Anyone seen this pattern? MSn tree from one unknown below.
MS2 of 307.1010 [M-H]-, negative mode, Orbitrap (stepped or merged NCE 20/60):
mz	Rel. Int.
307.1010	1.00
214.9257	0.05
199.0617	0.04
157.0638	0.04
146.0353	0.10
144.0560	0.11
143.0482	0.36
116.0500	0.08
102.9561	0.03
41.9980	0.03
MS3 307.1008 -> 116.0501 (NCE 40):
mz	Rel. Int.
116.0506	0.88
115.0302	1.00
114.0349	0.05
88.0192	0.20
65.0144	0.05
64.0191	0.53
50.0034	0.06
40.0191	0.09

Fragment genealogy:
C14H13F2N4O2- -(C6H7F2N3O2)-> C8H6N-
1. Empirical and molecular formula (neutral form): C14H14F2N4O2
2. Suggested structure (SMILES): O=C(c1ccc(-c2ncn[nH]2)cc1)N1CCOC(C(F)F)C1
